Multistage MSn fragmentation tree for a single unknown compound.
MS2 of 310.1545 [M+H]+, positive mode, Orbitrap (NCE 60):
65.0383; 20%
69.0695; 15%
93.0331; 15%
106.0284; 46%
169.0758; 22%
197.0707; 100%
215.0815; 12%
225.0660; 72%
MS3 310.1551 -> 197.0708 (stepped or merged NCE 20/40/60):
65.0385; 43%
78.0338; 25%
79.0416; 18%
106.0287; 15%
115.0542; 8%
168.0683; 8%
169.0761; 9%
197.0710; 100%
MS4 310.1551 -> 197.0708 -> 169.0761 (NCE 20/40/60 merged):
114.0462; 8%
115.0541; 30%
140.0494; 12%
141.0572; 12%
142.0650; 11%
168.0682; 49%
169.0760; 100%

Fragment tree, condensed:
C18H20N3O2+ -(C6H11NO)-> C12H9N2O+ -(CO)-> C11H9N2+
Candidate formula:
C18H19N3O2
Which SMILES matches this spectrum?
O=C(Nc1cccc(C(=O)N2CCCCC2)c1)c1ccncc1
Any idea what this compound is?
N-[3-(1-piperidinylcarbonyl)phenyl]isonicotinamide
